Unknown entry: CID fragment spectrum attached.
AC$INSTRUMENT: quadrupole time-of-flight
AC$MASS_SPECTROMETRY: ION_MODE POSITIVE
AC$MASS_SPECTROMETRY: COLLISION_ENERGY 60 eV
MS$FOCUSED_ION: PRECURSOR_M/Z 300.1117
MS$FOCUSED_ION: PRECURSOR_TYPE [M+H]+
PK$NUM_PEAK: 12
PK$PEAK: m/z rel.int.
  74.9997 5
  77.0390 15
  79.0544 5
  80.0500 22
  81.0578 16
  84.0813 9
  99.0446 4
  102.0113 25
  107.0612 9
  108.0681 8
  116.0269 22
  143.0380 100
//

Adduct [M+H]+ -> M = 300.1117 - 1.0073 = 299.1044 Da
33 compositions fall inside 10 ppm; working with C13H18ClN3O3 (+2.5 ppm; RDBE 6).
My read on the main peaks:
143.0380 C6H8ClN2+, loss of C7H11NO3
108.0681 C6H8N2+, loss of C7H11ClNO3
107.0612 C6H7N2+, loss of C7H12ClNO3
84.0813 C5H10N+, loss of C8H9ClN2O3; tetrahydropyridinium (piperidine type)
81.0578 C5H7N+, loss of C8H12ClN2O3
80.0500 C5H6N+, loss of C8H13ClN2O3
77.0390 C6H5+, loss of C7H14ClN3O3
The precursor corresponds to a C13H18ClN3O3 species with structure Cc1nn(CC(=O)N2CCCC(C(=O)O)C2)c(C)c1Cl.
